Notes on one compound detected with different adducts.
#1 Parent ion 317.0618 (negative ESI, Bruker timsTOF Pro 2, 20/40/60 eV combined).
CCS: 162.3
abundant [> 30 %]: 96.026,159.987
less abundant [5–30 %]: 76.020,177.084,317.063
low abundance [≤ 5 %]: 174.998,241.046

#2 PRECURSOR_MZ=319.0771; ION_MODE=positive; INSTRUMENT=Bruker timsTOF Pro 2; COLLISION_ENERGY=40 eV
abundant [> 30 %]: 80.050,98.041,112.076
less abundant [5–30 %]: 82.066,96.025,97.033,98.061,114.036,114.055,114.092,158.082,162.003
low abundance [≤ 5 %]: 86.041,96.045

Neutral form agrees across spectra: 318.0691 from 317.0618 as [M-H]-; 318.0698 from 319.0771 as [M+H]+.
Suggest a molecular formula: C12H15FN2O5S. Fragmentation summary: from the [M-H]- precursor, 241.046 C10H10FN2O2S-, 159.987 C5H3FNO2S-, 96.026 C5H3FN-, 76.020 C5H2N-. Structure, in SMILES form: COCC1(C(=O)O)CCCN1S(=O)(=O)c1cncc(F)c1.
